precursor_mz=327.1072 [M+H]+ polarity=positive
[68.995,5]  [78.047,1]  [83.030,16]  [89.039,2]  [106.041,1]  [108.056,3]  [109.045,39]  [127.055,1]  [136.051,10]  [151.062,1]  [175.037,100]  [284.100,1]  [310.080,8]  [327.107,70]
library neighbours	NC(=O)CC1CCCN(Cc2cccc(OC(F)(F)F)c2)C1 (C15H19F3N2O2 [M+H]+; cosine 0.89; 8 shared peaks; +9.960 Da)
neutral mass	326.0991
formula	C14H13F3N4O2
groups	amide, benzene ring, trifluoromethyl
smiles	CN(Cc1cccc(OC(F)(F)F)c1)c1ccc(C(N)=O)nn1
instrument	Bruker timsTOF Pro 2
collision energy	20/40/60 eV combined
ccs	170.4
